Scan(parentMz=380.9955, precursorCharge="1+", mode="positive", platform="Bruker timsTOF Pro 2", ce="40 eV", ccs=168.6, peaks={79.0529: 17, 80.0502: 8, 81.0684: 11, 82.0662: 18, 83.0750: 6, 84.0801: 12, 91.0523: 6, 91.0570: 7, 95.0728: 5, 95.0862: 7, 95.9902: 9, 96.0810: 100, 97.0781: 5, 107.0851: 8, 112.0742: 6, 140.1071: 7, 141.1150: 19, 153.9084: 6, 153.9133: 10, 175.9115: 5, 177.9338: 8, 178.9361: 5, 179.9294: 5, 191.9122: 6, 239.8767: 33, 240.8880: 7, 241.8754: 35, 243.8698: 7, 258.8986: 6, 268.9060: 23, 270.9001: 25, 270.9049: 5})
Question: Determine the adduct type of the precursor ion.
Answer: [M+H]+
Question: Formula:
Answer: C12H17BrN2O3S2
Question: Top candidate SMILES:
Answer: Cc1nc(S(=O)(=O)N2CCC3(CCCOC3)C2)sc1Br
